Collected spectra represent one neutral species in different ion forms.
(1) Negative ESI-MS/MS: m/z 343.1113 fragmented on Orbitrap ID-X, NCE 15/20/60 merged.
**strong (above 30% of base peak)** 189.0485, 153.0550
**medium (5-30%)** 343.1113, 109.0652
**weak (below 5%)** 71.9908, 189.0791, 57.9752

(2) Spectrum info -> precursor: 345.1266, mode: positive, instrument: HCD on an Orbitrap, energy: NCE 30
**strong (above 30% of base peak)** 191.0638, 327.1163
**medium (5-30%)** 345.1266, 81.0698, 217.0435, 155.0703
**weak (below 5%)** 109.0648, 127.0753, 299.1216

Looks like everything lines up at 344.1186 from 343.1113 as [M-H]-; 344.1193 from 345.1266 as [M+H]+ neutral.
FORMULA	C18H20N2O3S
FRAGMENTS	from the [M-H]- precursor, 189.0485 C10H9N2S-, 153.0550 C8H9O3-, 109.0652 C7H9O-
NAME	2-{[4-(4-methylphenyl)-1,3-thiazol-2-yl]carbamoyl}cyclohexanecarboxylic acid
SMILES	Cc1ccc(-c2csc(NC(=O)C3CCCCC3C(=O)O)n2)cc1
